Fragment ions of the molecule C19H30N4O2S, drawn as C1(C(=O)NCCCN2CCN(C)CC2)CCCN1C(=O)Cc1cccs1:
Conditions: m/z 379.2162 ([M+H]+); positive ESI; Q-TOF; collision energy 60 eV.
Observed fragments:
**over 30%** 70.065 [C4H8N+]
**5 to 30%** 97.011 [C5H5S+] / 86.060 [C4H8NO+]
**up to 5%** 113.108 [C6H13N2+] / 141.139 [C8H17N2+]
